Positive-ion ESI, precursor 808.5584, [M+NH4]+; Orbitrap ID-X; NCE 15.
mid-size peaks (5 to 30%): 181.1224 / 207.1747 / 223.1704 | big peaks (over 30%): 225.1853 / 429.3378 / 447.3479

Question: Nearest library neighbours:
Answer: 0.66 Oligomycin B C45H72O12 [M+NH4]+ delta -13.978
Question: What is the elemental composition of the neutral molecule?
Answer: C45H74O11
Question: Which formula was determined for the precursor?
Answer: C45H78NO11+
Question: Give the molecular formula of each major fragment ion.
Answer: 181.1224 C11H17O2+
Question: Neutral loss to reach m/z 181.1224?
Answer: C34H61NO9
Question: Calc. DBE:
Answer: 9
Question: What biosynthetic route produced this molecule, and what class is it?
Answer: Polyketides / Macrolides
Question: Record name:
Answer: Oligomycin A
Question: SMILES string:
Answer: CCC1C=CC=CCC(C)C(O)C(C)(O)C(=O)C(C)C(O)C(C)C(=O)C(C)C(O)C(C)C=CC(=O)OC2C(C)C(CC1)OC1(CCC(C)C(CC(C)O)O1)C2C
Question: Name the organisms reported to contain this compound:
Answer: Streptomyces avermitilis, Streptomyces libani, Streptomyces diastatochromogenes, among others
